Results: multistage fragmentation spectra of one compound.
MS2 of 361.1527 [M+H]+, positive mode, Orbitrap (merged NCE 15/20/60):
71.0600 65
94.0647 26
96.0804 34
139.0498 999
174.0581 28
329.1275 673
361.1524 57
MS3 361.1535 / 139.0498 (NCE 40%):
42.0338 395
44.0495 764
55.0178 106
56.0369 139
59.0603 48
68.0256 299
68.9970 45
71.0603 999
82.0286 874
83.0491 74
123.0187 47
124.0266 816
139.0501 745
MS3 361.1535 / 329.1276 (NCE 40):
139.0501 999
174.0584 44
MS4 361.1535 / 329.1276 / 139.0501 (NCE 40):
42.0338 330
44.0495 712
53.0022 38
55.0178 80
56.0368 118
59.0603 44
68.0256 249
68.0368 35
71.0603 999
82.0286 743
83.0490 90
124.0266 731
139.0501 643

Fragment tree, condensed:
C14H25N4O5S+, minus C8H18N2O3S gives C6H7N2O2+
C14H25N4O5S+, minus CH4O gives C13H21N4O4S+, minus C7H14N2O2S gives C6H7N2O2+
Formula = C14H24N4O5S
Smiles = COc1nn(C)cc1C(=O)NCC1(OC)CCN(S(C)(=O)=O)CC1
